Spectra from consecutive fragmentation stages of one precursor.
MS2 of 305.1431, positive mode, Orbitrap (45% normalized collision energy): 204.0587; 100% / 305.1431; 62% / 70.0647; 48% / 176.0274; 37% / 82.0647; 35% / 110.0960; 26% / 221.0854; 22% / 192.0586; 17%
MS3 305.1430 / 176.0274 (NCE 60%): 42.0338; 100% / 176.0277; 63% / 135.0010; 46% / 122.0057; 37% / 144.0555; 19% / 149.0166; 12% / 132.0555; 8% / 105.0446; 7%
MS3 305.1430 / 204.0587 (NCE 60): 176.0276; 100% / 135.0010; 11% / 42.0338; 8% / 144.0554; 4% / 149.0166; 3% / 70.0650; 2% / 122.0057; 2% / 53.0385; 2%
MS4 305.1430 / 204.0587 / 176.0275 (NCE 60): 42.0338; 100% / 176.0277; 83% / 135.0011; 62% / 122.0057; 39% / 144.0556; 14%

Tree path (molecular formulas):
C15H21N4OS+, minus C7H15NO gives C8H6N3S+
C15H21N4OS+, minus C5H11NO gives C10H10N3S+, minus C2H4 gives C8H6N3S+
Q: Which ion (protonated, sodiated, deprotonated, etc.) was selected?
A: [M+H]+
Q: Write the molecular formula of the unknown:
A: C15H20N4OS
Q: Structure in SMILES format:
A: c1nc(NC2CCN(C3CCOCC3)C2)c2sccc2n1
